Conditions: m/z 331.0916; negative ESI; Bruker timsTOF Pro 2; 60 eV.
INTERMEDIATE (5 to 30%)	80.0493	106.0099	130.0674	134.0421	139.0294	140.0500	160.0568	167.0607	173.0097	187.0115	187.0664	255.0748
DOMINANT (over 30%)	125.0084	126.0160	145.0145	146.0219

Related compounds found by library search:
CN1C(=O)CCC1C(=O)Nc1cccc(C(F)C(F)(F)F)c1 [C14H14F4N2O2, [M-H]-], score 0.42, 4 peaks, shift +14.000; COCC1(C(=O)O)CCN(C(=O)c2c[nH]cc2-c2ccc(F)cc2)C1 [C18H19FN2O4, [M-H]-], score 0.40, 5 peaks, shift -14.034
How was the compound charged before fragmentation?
[M-H]-
Empirical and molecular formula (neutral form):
C14H15F3N2O4
Enter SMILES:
c1cc(C(=O)N2CCCC2(COC)C(=O)O)ncc1C(F)(F)F
